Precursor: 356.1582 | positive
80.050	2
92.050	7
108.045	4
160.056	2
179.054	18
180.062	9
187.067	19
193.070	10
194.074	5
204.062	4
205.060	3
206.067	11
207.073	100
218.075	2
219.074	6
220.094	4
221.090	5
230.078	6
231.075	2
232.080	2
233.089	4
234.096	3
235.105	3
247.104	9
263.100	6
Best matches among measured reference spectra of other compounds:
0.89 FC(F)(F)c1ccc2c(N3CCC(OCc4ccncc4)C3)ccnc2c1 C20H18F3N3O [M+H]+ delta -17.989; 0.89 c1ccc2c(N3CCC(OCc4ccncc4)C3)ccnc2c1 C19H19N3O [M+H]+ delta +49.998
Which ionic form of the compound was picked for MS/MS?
[M+H]+
Neutral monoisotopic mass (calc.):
355.1496
Candidate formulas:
C20H19F2N3O (+3.7 ppm), C14H29NO5S2 (+6.2 ppm), C12H27ClN5O3P (-8.7 ppm); 58 CHNOPSFCl formulas within 10 ppm
So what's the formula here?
C20H19F2N3O
Best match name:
7,8-difluoro-2-methyl-4-{3-[(pyridin-4-yl)methoxy]pyrrolidin-1-yl}quinoline
Structure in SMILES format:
Cc1cc(N2CCC(OCc3ccncc3)C2)c2ccc(F)c(F)c2n1
Which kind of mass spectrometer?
Bruker timsTOF Pro 2
Which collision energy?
60 eV
